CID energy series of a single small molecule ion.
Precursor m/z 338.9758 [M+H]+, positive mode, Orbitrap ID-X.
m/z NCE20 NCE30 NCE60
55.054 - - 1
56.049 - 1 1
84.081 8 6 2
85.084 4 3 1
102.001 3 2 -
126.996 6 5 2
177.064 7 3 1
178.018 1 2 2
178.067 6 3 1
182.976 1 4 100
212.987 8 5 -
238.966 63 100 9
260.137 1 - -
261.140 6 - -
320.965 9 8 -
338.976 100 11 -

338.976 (C14H9Cl2N2O2S+) is most intense at low collision energy but is overtaken by 182.976 (C9H5Cl2+) at high collision energy.
Deduce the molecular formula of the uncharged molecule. C14H8Cl2N2O2S. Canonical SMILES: O=C(Nc1nccs1)c1ccc(-c2ccc(Cl)cc2Cl)o1. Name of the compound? 5-(2,4-dichlorophenyl)-N-(1,3-thiazol-2-yl)furan-2-carboxamide.
